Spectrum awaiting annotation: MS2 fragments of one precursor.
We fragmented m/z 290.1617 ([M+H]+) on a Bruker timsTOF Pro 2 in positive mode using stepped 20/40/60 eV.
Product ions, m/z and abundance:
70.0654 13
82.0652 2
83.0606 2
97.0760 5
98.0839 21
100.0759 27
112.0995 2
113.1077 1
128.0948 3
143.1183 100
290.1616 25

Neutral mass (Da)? 289.1539. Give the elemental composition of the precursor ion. C14H20N5O2+. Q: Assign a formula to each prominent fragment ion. 143.1183 C7H15N2O+; 100.0759 C5H10NO+; 98.0839 C5H10N2+. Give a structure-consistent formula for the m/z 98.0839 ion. C5H10N2+. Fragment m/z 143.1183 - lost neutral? C7H5N3O. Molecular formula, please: C14H19N5O2. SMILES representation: OCCN1CCN(Cc2nc(-c3cccnc3)no2)CC1.
